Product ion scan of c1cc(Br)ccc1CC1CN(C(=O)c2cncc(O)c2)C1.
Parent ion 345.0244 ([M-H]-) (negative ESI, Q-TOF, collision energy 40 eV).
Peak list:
78.9197 ... 24
92.0161 ... 3
93.0227 ... 20
94.0300 ... 9
106.0299 ... 3
119.0253 ... 2
122.0239 ... 10
146.0259 ... 5
147.0199 ... 22
148.0291 ... 3
149.0354 ... 100
345.0235 ... 32
CCS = 184.4
